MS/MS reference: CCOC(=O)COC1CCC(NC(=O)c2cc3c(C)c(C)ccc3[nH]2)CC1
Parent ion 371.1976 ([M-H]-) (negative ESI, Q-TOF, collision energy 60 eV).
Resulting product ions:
# dominant [above 30% of base peak]
144.082
# intermediate [5-30%]
129.058 142.066 143.074
